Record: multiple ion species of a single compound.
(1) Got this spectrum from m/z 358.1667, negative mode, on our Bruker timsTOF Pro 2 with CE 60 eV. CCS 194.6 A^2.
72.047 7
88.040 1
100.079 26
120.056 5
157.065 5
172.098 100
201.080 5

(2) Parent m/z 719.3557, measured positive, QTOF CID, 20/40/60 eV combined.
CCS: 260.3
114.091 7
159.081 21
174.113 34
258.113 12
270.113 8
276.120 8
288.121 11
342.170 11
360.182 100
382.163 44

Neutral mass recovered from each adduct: 359.1740 from 358.1667 as [M-H]-; 359.1742 from 719.3557 as [2M+H]+.
1. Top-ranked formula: C20H25NO5
2. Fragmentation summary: from the [M-H]- precursor, 201.080 C12H11NO2-, 172.098 C8H14NO3-, 157.065 C11H9O-, 100.079 C5H10NO-, 72.047 C3H6NO-
3. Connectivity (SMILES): Cc1cc2occ(CC(=O)N(CCC(=O)O)C3CCOCC3)c2cc1C
